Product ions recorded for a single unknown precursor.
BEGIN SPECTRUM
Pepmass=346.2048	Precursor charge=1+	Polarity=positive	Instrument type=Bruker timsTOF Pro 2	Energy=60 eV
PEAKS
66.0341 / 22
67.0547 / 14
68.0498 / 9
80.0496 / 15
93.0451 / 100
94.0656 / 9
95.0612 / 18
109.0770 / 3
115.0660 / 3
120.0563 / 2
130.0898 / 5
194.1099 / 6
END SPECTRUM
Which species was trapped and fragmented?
[M+H]+
Monoisotopic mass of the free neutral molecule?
345.1965
What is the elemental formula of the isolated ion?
C18H25FN5O+
Major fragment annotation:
93.0451 C5H5N2+, 80.0496 C5H6N+, 66.0341 C4H4N+
Ion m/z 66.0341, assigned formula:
C4H4N+
Precursor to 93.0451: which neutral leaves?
C13H20FN3O
What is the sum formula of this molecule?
C18H24FN5O
Hydrogen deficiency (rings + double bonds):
9
Anyone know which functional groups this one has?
amide; tertiary amine; nitrile; pyrrolidine; pyrimidine
In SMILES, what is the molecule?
CN(CC1CC(F)CN1Cc1cncnc1)C(=O)C1(C#N)CCCC1
